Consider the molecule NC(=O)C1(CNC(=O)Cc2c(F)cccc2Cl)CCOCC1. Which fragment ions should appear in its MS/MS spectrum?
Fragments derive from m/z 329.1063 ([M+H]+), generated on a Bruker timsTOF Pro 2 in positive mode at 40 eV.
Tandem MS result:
mass/charge: 67.0540; 69.0698; 79.0541; 84.0808; 96.0810; 97.0649; 114.0916; 142.0849; 143.0063; 188.0278; 254.0745
INTENSITY: 4; 5; 13; 29; 24; 100; 21; 3; 77; 17; 3
label: C5H7+; C5H9+; C6H7+; C5H10N+; C6H10N+; C6H9O+; C6H12NO+; C7H12NO2+; C7H5ClF+; C8H8ClFNO+; C13H14ClFNO+
